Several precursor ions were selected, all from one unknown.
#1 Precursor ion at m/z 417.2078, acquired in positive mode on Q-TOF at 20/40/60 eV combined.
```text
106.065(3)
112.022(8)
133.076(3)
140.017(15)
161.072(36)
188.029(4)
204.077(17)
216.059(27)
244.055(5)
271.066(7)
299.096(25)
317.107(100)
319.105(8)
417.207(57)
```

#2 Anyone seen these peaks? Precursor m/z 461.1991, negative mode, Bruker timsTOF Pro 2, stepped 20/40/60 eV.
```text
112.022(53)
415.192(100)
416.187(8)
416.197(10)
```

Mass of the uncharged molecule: 416.2005 from 417.2078 as [M+H]+, 416.2009 from 461.1991 as [M+HCOO]-.
1. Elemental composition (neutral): C20H28N6O2S
2. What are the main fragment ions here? from the [M+HCOO]- precursor, 415.192 C20H27N6O2S-, 112.022 C5H6NS-
3. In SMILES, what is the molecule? CCc1ncc(C(=O)NCC2CCn3ncc(C(=O)N4CCN(C)CC4)c3C2)s1
